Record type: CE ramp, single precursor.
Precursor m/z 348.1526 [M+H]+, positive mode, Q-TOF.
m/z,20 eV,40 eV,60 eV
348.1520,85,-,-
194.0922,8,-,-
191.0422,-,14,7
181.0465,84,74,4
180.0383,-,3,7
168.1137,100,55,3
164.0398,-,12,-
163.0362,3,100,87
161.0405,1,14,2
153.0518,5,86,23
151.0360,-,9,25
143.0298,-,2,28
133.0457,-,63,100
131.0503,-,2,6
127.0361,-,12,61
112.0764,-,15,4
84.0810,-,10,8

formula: C18H19F2N3O2
smiles: o1nc(C)nc1C1CCN(C(=O)C2CC2c2cccc(F)c2F)CC1
